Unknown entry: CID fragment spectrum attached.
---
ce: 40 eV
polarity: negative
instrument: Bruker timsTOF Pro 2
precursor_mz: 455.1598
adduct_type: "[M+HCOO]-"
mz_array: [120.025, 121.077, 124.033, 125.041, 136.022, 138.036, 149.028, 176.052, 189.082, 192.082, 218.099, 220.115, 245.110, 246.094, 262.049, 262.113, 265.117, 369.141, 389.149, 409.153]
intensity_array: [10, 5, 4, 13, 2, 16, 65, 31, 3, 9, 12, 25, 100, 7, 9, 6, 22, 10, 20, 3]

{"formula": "C21H22F4N2O2", "smiles": "CC(C)(CCC(=O)NCc1ccc(F)cc1F)C(=O)NCc1ccc(F)cc1F"}
